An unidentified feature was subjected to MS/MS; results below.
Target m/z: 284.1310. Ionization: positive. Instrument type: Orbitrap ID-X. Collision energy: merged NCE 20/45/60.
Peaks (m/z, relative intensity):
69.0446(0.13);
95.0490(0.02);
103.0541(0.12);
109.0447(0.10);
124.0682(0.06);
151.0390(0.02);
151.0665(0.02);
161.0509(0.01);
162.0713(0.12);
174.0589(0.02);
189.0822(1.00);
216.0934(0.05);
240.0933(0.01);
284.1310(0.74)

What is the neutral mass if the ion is [M+H]+? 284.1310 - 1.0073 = 283.1237 Da.
Filtering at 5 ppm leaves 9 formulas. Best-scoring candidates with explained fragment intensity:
C15H14FN5 +1.4 ppm, 98%
C8H22N5O2PS +1.9 ppm, 82%
C12H15F2N5O -2.6 ppm, 96%
C7H18FN7O2S +3.7 ppm, 90%
Candidate C15H14FN5 preferred (+1.4 ppm, RDBE 11); candidates such as C12H15F2N5O achieve the same coverage only with more heteroatom kinds.
How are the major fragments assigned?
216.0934 C12H11FN3+, loss of C3H4N2
124.0682 C8H9F+, loss of C7H6N5
109.0447 C7H6F+, loss of C8H9N5; fluorobenzyl
103.0541 C8H7+, loss of C7H8FN5
69.0446 C3H5N2+, loss of C12H10FN3
Which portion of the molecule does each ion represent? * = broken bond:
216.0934 *c1cc(Nc2ccc(F)c(CC)c2)ncn1
124.0682 *c1ccc(F)c(CC)c1
109.0447 *Cc1cc(*)ccc1F
103.0541 *c1ccc(*)c(CC)c1
Verdict: CCc1cc(Nc2cc(-n3ccnc3)ncn2)ccc1F (formula C15H14FN5).
